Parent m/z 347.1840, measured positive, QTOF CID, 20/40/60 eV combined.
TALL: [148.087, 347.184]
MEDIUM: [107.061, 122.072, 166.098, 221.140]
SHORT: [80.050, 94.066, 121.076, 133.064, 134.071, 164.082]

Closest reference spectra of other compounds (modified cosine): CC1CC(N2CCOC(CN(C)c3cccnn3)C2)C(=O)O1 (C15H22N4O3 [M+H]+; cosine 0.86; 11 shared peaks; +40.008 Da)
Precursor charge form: [M+H]+
Neutral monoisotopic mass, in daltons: 346.1753
Formula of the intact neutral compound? C16H22N6O3
Neutral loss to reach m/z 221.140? C5H6N2O2
Structure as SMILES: Cc1cc(NC(=O)CN2CCOC(CN(C)c3cccnn3)C2)no1
